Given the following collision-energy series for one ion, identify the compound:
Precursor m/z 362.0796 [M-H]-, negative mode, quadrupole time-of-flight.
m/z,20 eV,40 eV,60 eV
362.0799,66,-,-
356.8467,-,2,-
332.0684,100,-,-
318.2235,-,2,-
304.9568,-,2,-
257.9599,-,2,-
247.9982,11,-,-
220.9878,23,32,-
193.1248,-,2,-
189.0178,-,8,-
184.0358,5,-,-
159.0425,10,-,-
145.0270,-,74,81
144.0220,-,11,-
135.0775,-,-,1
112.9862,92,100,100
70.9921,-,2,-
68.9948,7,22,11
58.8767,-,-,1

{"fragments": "332.0684 C13H13F3N3O2S-; 145.0270 C7H4F3-; 68.9948 CF3-", "formula": "C14H16F3N3O3S", "smiles": "CCCn1c(CO)nnc1S(=O)(=O)Cc1ccccc1C(F)(F)F"}
